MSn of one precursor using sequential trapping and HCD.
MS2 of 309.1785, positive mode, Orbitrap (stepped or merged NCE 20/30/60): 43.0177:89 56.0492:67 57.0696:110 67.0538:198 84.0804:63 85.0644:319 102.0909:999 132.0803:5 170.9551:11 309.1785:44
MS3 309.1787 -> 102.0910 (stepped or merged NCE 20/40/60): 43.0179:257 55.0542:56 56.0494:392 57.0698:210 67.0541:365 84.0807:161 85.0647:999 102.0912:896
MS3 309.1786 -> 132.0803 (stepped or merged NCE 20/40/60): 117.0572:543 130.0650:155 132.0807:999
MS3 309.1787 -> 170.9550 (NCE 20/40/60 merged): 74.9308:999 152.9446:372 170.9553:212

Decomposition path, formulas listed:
C14H24F3N2O2+ -(C9H12F3NO)-> C5H12NO+
Which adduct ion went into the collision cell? [M+H]+
State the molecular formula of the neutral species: C14H23F3N2O2
Enter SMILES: O=C(NCC1CCCC(C(F)(F)F)C1)NCC1CCCO1
